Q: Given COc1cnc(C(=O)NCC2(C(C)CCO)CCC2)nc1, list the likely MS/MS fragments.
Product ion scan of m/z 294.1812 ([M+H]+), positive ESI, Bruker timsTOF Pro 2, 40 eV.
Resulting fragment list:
strong (>30%): 109.040 137.035
medium (5-30%): 79.054 81.070 95.086 154.062
weak (<5%): 67.055 82.029 127.051
Collision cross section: 167.8
